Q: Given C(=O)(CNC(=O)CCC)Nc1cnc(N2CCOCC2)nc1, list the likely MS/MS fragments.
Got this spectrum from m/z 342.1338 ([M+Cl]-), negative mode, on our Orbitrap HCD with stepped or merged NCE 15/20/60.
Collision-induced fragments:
Abundant (over 30%): m/z 306.1572 [C14H20N5O3-] 236.1144 [C10H14N5O2-]
Less abundant (5 to 30%): m/z 179.0929 342.1339 126.0554
Low abundance (up to 5%): m/z 134.0592 [C6H6N4-]
